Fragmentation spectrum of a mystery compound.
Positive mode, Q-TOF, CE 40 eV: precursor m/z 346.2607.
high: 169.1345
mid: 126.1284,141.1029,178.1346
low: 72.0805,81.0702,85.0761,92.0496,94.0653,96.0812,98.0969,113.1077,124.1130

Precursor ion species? [M+H]+. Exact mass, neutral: 345.2529. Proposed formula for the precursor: C19H32N5O+. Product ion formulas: 169.1345 C9H17N2O+, 141.1029 C7H13N2O+, 126.1284 C8H16N+. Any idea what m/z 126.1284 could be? C8H16N+. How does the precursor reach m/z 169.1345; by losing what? C10H15N3. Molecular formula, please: C19H31N5O. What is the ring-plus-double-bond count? 7. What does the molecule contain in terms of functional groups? tertiary amine; urea; pyridine; piperidine; piperazine. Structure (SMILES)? CCN1CCCCC1CNC(=O)N1CCN(Cc2cccnc2)CC1.
